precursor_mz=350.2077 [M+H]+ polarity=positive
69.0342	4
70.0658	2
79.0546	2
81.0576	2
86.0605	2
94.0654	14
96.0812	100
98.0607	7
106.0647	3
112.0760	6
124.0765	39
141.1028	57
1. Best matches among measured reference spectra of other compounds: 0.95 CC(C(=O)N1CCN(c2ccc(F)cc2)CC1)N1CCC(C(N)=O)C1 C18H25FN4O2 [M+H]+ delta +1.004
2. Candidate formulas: C18H27N3O4 (+0.8 ppm), C11H27N9O2S (-1.2 ppm), C19H28FN3S (+4.7 ppm), C21H29ClFN (+9.1 ppm); 28 CHNOPSFCl formulas within 10 ppm
3. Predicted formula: C18H27N3O4
4. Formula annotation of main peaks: 141.1028 C7H13N2O+; 124.0765 C7H10NO+; 112.0760 C6H10NO+; 98.0607 C5H8NO+; 96.0812 C6H10N+; 94.0654 C6H8N+; 69.0342 C4H5O+
5. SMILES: COc1ccc(CCNC(=O)C(C)N2CCC(C(N)=O)C2)cc1OC
6. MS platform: Bruker timsTOF Pro 2
7. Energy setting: 60 eV
8. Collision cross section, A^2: 177.3
